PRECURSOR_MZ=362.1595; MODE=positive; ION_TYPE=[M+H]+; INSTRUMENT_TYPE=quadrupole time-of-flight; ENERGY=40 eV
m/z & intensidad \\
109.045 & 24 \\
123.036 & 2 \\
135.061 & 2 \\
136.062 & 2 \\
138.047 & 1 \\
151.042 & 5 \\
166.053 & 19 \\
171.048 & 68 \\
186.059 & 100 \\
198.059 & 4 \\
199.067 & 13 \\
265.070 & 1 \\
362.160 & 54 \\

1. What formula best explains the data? C18H18F3N5
2. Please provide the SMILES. Fc1ccc(C2(CNc3ccc4nnc(C(F)F)n4n3)CCCC2)cc1
